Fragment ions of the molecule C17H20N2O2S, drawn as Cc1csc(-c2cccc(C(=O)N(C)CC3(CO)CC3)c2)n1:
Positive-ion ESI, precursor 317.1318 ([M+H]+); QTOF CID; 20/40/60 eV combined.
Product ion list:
peak	M/Z	Height	Ion
1	174.0382	100	C10H8NS+
2	202.0330	99	C11H8NOS+
3	299.1218	68	C17H19N2OS+
4	233.0752	49	C12H13N2OS+
5	176.0538	12	C10H10NS+
6	317.1331	10	C17H21N2O2S+
7	147.0271	8
8	159.0146	5	C9H5NS+
9	173.0302	4	C10H7NS+
10	98.0973	3	C6H12N+
11	130.0662	3	C9H8N+
12	140.0502	3
